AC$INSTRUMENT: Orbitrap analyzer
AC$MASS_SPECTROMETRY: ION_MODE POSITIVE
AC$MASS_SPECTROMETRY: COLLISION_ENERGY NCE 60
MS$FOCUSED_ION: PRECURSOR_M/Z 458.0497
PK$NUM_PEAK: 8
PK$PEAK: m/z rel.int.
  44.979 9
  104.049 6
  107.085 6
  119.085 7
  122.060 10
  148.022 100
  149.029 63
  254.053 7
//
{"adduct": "[M+H]+", "candidate_formulas": "C22H17Cl2N3O2S (+1.2 ppm), C28H9ClFN3O (+1.3 ppm), C15H20ClNO11S (-4.7 ppm); 185 CHNOPSFCl formulas within 5 ppm", "formula": "C22H17Cl2N3O2S", "fragments": "149.029 C8H7NS+, 148.022 C8H6NS+, 122.060 C7H8NO+, 104.049 C7H6N+", "smiles": "Cc1cc(OCc2nc3ccccc3s2)ccc1NC(=O)Nc1ccc(Cl)c(Cl)c1", "name": "diflapolin"}
